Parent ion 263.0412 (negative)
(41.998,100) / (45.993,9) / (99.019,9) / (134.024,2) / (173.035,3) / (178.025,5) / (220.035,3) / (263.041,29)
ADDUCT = [M-H]-
CANDIDATE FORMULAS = C11H15ClFO2P (+1.0 ppm), C7H12ClF3N2O3 (-1.4 ppm), C7H14F2O6S (+2.1 ppm), C10H8N4O5 (-3.8 ppm), C9H16Cl2F2O2 (-4.0 ppm); 19 CHNOPSFCl formulas within 5 ppm
FORMULA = C10H8N4O5
FRAGMENTS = 99.019 C3H3N2O2-, 45.993 NO2-, 41.998 CNO-
SMILES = O=C1CN(N=CC=Cc2ccc([N+](=O)[O-])o2)C(=O)N1
NAME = Furagin
INSTRUMENT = Orbitrap ID-X
COLLISION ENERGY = NCE 20
